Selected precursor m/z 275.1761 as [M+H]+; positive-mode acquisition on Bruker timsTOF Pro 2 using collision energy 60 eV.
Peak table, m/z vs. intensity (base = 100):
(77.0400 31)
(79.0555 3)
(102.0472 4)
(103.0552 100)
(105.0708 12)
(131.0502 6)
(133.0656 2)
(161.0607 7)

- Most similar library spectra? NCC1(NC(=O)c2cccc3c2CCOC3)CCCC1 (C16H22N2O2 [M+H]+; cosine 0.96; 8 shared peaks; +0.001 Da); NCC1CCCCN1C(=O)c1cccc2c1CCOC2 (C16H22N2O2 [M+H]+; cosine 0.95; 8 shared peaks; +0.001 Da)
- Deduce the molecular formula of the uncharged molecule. C16H22N2O2
- Annotate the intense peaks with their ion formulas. 161.0607 C10H9O2+, 131.0502 C9H7O+, 105.0708 C8H9+, 103.0552 C8H7+, 77.0400 C6H5+
- Detected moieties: amide, secondary amine, benzene ring, piperidine
- Elucidated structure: CNC1CCCN(C(=O)c2cccc3c2CCOC3)C1
